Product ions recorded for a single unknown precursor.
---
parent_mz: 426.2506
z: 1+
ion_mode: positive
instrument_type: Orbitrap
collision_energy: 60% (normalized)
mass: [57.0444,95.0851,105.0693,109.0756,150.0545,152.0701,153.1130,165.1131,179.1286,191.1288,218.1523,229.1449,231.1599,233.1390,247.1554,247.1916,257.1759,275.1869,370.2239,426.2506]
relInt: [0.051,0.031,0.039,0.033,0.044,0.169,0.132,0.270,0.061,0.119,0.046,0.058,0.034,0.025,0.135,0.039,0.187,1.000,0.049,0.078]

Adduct [M+H]+ -> M = 426.2506 - 1.0073 = 425.2433 Da
For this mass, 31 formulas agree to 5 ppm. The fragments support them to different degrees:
C20H32FN5O4 -1.2 ppm, 100%
C23H31N5O3 +1.5 ppm, 100%
C18H32ClN9O +3.5 ppm, 100%
C17H32N9O2P +3.9 ppm, 100%
Fragment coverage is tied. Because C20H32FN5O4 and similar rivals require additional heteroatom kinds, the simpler C23H31N5O3 is chosen (+1.5 ppm; RDBE 11).
Annotated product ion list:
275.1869 C15H23N4O+, loss of C8H9NO2
257.1759 C15H21N4+, loss of C8H11NO3
247.1554 C13H19N4O+, loss of C10H13NO2
165.1131 C8H13N4+, loss of C15H19NO3
152.0701 C8H10NO2+, loss of C15H22N4O
Product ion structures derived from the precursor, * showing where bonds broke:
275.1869 *C(=O)CCC1CCN(c2cc(NCCC)ncn2)CC1
247.1554 *CNc1cc(N2CCC(CCC(*)=O)CC2)ncn1
152.0701 *Nc1ccc2c(c1)OCCO2
The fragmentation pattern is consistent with CCCNc1cc(N2CCC(CCC(=O)Nc3ccc4c(c3)OCCO4)CC2)ncn1, formula C23H31N5O3.
